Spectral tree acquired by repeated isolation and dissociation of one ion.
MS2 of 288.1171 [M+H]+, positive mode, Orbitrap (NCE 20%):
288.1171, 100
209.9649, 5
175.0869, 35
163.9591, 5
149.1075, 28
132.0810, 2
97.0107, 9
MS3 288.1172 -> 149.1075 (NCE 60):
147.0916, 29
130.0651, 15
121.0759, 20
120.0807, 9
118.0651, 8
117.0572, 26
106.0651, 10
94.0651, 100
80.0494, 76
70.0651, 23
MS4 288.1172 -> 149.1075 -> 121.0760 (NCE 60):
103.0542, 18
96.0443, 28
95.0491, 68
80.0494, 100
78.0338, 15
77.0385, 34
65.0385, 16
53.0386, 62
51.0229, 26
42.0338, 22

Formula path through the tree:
C15H18N3OS+ -(C6H5NOS)-> C9H13N2+ -(C2H4)-> C7H9N2+
Chemical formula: C15H17N3OS. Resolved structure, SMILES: O=C(NCc1ccsc1)N1CCCC1c1cccnc1.
